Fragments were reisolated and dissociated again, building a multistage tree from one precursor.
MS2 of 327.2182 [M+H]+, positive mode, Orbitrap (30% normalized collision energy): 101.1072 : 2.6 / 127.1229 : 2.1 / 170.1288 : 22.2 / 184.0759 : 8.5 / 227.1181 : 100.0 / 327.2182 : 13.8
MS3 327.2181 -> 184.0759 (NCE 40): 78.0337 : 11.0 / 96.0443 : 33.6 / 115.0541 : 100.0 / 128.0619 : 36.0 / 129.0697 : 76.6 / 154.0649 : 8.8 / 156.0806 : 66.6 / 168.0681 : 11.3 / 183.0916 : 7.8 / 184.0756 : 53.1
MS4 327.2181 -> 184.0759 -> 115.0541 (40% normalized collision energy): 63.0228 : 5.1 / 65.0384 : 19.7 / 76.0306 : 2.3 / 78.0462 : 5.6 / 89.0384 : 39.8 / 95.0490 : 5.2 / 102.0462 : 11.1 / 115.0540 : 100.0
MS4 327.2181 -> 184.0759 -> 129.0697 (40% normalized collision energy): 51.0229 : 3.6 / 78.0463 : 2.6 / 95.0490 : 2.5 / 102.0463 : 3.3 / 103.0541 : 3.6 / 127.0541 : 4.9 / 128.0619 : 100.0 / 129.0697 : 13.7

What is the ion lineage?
C19H27N4O+ -(C7H17N3)-> C12H10NO+ -(C2HNO)-> C10H9+
Formula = C19H26N4O
Name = 1-METHYL-N-[2-(4-METHYLPIPERAZIN-1-YL)ETHYL]-4-PHENYL-1H-PYRROLE-2-CARBOXAMIDE
Smiles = CN1CCN(CCNC(=O)c2cc(-c3ccccc3)cn2C)CC1
